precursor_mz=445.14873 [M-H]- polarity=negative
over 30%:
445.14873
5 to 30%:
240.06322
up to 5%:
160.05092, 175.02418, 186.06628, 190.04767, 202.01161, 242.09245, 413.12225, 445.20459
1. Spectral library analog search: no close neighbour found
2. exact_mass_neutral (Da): 446.1566
3. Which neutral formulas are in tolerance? C22H21F3N4O3 (-1.3 ppm), C18H23N8O4P (-4.4 ppm), C20H26F3N2O4P (-5.0 ppm); 122 CHNOPSFCl formulas within 5 ppm
4. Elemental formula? C22H21F3N4O3
5. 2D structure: COc1ccc(C(F)(F)F)cc1NC(=O)C1CCCN(c2ccc(-c3ccco3)nn2)C1
6. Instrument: Orbitrap ID-X
7. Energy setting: NCE 20
